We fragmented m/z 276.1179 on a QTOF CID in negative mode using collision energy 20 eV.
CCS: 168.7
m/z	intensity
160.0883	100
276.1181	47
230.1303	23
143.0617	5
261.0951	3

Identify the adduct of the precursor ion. [M-H]-. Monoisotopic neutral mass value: 277.1249. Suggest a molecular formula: C14H19N3OS. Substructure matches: amide, thioether, benzene ring, imidazole. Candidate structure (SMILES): CCC(SC)C(=O)NC(C)c1nc2ccccc2[nH]1.
